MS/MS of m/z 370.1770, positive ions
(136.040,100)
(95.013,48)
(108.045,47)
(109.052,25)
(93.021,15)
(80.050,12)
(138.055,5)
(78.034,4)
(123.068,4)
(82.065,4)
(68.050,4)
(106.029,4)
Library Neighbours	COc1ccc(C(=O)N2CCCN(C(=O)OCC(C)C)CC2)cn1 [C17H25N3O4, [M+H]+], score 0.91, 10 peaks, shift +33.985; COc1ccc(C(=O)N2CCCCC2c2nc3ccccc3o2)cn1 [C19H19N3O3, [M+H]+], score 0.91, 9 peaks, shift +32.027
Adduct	[M+H]+
Neutral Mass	369.1689
Candidate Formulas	C11H25FN7O4P (+2.0 ppm), C20H23N3O4 (+2.3 ppm), C12H27N5O6S (+4.1 ppm), C18H20FN7O (-4.4 ppm), C17H27N3O4S (-6.8 ppm); 64 CHNOPSFCl formulas within 10 ppm
Formula	C20H23N3O4
Fragments	138.055 C7H8NO2+, 136.040 C7H6NO2+, 123.068 C7H9NO+, 109.052 C6H7NO+, 108.045 C6H6NO+, 93.021 C5H3NO+, 80.050 C5H6N+, 78.034 C5H4N+
Smiles	COc1ccc(C(=O)N2CCC(C(=O)Nc3ccccc3OC)CC2)cn1
Instrument	Bruker timsTOF Pro 2
Collision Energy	60 eV
Ccs	186.1
